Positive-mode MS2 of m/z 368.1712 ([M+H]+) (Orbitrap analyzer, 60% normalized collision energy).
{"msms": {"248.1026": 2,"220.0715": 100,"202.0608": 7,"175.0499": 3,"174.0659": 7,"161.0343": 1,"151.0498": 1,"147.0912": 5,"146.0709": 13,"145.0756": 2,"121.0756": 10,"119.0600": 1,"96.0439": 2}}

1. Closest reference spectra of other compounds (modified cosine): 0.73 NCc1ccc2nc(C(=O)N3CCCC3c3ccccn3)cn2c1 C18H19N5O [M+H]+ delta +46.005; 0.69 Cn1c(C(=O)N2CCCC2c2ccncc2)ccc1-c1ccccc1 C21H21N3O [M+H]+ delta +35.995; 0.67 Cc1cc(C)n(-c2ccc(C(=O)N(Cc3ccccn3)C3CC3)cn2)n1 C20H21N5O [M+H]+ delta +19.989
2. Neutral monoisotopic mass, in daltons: 367.1644
3. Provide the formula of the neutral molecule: C19H21N5O3
4. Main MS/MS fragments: 220.0715 C10H10N3O3+, 146.0709 C8H8N3+, 121.0756 C7H9N2+
5. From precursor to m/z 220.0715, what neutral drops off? C9H12N2
6. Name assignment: ETHYL 6-METHYL-4-[4-(PYRIDIN-2-YL)PIPERAZIN-1-YL]FURO[2,3-D]PYRIMIDINE-5-CARBOXYLATE
7. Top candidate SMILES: CCOC(=O)c1c(C)oc2ncnc(N3CCN(c4ccccn4)CC3)c12
